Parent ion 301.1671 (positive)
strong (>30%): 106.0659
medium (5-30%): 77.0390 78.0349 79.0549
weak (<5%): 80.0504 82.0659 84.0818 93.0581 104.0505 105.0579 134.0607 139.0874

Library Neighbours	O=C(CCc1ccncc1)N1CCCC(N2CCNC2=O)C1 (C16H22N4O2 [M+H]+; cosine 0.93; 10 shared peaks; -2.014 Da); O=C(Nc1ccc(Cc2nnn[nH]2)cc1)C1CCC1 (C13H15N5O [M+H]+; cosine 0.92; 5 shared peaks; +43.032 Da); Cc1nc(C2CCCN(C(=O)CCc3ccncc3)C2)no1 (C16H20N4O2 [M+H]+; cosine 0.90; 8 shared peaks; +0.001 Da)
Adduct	[M+H]+
Neutral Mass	300.1586
Formula	C16H20N4O2
Fragments	106.0659 C7H8N+; 84.0818 C5H10N+; 78.0349 C5H4N+; 77.0390 C6H5+
Diagnostic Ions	84.0818 = tetrahydropyridinium (piperidine type)
Groups	amide; pyridine; piperidine
Smiles	Cc1noc(C2CCCN(C(=O)CCc3ccncc3)C2)n1
Instrument	Bruker timsTOF Pro 2
Collision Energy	60 eV
Ccs	167.8
